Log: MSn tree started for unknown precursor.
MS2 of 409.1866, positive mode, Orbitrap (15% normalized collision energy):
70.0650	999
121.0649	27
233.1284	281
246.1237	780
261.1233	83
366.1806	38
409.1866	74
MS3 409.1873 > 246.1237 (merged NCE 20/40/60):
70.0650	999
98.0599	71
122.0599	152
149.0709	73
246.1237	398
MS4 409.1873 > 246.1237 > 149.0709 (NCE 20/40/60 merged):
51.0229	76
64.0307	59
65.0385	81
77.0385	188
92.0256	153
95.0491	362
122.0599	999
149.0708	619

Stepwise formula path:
C22H25N4O4+ -(C9H9NO2)-> C13H16N3O2+ -(C5H7NO)-> C8H9N2O+
Adduct:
[M+H]+
Anyone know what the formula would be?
C22H24N4O4
Compound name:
2-[3-(4-METHOXYPHENYL)-1,2,4-OXADIAZOL-5-YL]-N-[(3-METHOXYPHENYL)METHYL]PYRROLIDINE-1-CARBOXAMIDE
Give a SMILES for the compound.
COc1ccc(-c2noc(C3CCCN3C(=O)NCc3cccc(OC)c3)n2)cc1
